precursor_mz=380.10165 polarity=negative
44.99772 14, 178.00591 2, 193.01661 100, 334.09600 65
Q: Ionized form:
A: [M+HCOO]-
Q: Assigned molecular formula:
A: C16H18ClN3O3
Q: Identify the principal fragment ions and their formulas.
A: 334.09600 C16H17ClN3O3-; 193.01661 C9H6ClN2O-
Q: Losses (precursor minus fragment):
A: CH2O2 (formic acid from the adduct) to 334.09600
Q: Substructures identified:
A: alcohol, urea, benzene ring, aryl chloride
Q: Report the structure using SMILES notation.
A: O=C(Nc1cc(-c2cccc(Cl)c2)on1)NC1CCC(O)CC1
Q: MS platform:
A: Orbitrap ID-X
Q: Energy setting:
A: stepped or merged NCE 15/20/60
